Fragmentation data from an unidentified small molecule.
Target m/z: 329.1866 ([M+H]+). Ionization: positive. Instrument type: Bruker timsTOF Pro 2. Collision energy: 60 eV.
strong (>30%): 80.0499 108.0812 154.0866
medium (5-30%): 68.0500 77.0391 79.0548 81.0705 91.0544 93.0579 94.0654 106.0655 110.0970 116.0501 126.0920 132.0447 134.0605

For [M+H]+ the neutral molecule weighs 329.1866 - 1.0073 = 328.1793.
Formula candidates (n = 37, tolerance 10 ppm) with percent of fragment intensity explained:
C12H24N8OS -0.2 ppm, 100%
C19H24N2O3 +1.9 ppm, 100%
C13H25N6O2P +5.1 ppm, 100%
C12H21FN8O2 +6.6 ppm, 100%
Result: C19H24N2O3 (+1.9 ppm, RDBE 9). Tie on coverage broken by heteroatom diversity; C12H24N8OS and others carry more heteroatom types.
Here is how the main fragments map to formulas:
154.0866 C8H12NO2+, loss of C11H13NO
108.0812 C7H10N+, loss of C12H15NO3
93.0579 C6H7N+, loss of C13H18NO3
80.0499 C5H6N+, loss of C14H19NO3
68.0500 C4H6N+, loss of C15H19NO3
Substructures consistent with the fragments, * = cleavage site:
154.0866 *C1CCC(C(=O)O)N1C1CC1
108.0812 *C1CCC(*)N1C1CC1
It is 1-cyclopropyl-5-(2,3,4,5-tetrahydro-1H-1-benzazepine-1-carbonyl)pyrrolidine-2-carboxylic acid, C19H24N2O3; SMILES string O=C(O)C1CCC(C(=O)N2CCCCc3ccccc32)N1C1CC1.
